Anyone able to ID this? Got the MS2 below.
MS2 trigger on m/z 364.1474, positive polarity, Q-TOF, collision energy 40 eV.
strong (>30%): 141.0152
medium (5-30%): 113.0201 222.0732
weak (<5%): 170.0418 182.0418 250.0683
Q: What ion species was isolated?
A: [M+H]+
Q: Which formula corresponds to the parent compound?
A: C18H19F2N3O3
Q: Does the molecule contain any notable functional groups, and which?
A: amide, methoxy, benzene ring, piperidine, aryl fluoride
Q: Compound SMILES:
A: C1CC(OC)(c2nc(C3CC3)no2)CCN1C(=O)c1cc(F)cc(F)c1
